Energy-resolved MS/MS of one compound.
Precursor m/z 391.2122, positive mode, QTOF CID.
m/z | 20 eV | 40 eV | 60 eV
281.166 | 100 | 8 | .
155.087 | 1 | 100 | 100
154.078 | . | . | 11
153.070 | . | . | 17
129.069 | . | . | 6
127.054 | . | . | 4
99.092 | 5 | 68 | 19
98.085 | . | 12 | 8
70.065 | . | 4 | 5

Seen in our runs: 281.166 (C18H21N2O+) tops the low-energy scan, 155.087 (C12H11+) tops the high-energy scan.
Ion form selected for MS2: [M+H]+. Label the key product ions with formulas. 281.166 C18H21N2O+; 155.087 C12H11+; 154.078 C12H10+; 153.070 C12H9+; 99.092 C5H11N2+; 98.085 C5H10N2+. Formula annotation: C23H26N4O2. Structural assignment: CC(C(=O)N1CCN(C)C(c2nc(C3CC3)no2)C1)c1ccc2ccccc2c1. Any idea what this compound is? 1-[3-(3-cyclopropyl-1,2,4-oxadiazol-5-yl)-4-methylpiperazin-1-yl]-2-(naphthalen-2-yl)propan-1-one.
